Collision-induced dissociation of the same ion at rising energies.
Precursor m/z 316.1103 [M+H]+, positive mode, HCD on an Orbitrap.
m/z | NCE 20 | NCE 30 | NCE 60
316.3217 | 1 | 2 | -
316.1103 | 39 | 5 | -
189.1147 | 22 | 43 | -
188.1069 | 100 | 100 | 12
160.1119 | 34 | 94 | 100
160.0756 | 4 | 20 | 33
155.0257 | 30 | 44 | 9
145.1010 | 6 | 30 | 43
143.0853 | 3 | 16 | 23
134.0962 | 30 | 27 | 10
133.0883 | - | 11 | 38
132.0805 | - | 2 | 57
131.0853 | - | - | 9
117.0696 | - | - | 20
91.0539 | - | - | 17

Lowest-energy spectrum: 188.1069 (C12H14NO+) on top. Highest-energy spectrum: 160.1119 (C11H14N+) on top.
Question: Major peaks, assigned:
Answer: 189.1147 C12H15NO+; 188.1069 C12H14NO+; 160.1119 C11H14N+; 160.0756 C10H10NO+; 155.0257 C8H8ClO+; 134.0962 C9H12N+; 133.0883 C9H11N+; 132.0805 C9H10N+
Question: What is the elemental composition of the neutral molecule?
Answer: C18H18ClNO2
Question: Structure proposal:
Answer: CC(Oc1ccccc1Cl)C(=O)Nc1ccc2c(c1)CCC2
